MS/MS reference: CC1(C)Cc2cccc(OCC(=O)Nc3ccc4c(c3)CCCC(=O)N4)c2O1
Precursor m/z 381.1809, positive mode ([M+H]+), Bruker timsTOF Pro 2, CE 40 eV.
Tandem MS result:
131.0817 4
135.0444 27 C8H7O2+
148.0634 4 C8H8N2O+
149.0607 10 C9H9O2+
159.0894 10
161.0718 10 C9H9N2O+
161.1072 4 C10H13N2+
163.0842 6
164.0837 13 C10H12O2+
171.0921 7 C11H11N2+
174.0908 12 C11H12NO+
175.0965 11
176.0949 15 C10H12N2O+
177.0984 29
189.1026 15 C11H13N2O+
199.0868 22 C12H11N2O+
217.0975 100 C12H13N2O2+
Ion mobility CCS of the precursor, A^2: 206.2
